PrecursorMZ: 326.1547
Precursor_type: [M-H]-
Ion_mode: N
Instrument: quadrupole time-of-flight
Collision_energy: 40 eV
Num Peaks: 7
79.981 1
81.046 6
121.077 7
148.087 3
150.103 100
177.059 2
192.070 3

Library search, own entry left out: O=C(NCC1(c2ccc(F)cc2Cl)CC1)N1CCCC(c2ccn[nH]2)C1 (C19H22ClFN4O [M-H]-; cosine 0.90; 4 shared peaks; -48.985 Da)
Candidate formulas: C15H25N3O3S (+1.0 ppm), C12H26FN3O4S (-2.5 ppm), C16H18FN7 (+3.7 ppm), C15H28ClF2NS (+6.3 ppm), C14H28Cl2FN3 (-7.5 ppm); 34 CHNOPSFCl formulas within 10 ppm
Formula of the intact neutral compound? C15H25N3O3S
What's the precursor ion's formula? C15H24N3O3S-
Assigned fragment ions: 150.103 C8H12N3-, 148.087 C8H10N3-, 121.077 C7H9N2-, 81.046 C4H5N2-
Candidate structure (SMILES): CC1(C)CCOC1CS(=O)(=O)N1CCCC(c2ccn[nH]2)C1
